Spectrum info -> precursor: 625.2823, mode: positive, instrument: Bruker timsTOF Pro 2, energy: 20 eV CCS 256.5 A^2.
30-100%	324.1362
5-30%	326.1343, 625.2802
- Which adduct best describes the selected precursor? [2M+Na]+
- Composition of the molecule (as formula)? C13H23N3O3S
- The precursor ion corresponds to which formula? C26H46N6NaO6S2+
